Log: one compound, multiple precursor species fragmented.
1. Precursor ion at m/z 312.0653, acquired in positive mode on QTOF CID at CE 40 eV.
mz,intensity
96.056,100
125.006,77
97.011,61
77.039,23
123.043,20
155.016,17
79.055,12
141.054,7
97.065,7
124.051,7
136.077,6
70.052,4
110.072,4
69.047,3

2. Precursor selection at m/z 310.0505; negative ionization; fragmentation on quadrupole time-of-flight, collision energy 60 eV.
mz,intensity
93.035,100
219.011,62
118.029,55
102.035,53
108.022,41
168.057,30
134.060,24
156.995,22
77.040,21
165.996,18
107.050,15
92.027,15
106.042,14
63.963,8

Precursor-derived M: 311.0580 from 312.0653 as [M+H]+; 311.0578 from 310.0505 as [M-H]-.
Formula	C12H13N3O5S
Fragments	from the [M-H]- precursor, 165.996 C7H4NO2S-; 156.995 C6H5O3S-; 107.050 C7H7O-; 93.035 C6H5O-; 77.040 C6H5-
Smiles	COc1ccccc1S(=O)(=O)Nc1cnn(C)c1C(=O)O
Name	4-(2-methoxybenzenesulfonamido)-1-methyl-1H-pyrazole-5-carboxylic acid
